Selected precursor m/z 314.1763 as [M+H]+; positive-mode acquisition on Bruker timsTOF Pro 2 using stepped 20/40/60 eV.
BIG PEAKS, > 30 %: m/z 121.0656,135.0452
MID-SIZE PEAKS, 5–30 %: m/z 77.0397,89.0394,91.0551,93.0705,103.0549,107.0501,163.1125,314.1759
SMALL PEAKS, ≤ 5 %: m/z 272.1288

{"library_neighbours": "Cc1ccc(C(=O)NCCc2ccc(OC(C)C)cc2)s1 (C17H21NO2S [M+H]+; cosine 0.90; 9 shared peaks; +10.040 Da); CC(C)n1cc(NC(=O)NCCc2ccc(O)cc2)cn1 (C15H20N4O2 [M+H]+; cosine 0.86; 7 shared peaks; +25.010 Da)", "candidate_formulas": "C10H25FN5O3P (+3.6 ppm), C19H23NO3 (+3.9 ppm), C16H25ClFN3 (-9.8 ppm); 25 CHNOPSFCl formulas within 10 ppm", "formula": "C19H23NO3", "fragments": "163.1125 C11H15O+; 135.0452 C8H7O2+; 121.0656 C8H9O+; 107.0501 C7H7O+; 103.0549 C8H7+; 91.0551 C7H7+; 89.0394 C7H5+; 77.0397 C6H5+", "smiles": "CC(C)Oc1ccc(CCNC(=O)c2ccc(CO)cc2)cc1"}
